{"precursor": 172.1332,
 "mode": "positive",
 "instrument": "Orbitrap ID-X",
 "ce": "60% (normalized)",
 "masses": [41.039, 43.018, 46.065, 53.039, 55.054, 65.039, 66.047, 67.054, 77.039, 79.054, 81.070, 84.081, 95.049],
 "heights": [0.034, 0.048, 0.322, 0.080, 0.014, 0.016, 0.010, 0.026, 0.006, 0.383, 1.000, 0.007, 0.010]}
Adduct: [M+H]+
Formula: C9H17NO2
Fragments: 81.070 C6H9+; 79.054 C6H7+; 46.065 C2H8N+
Smiles: CN(C)C1CCCC(C(=O)O)C1
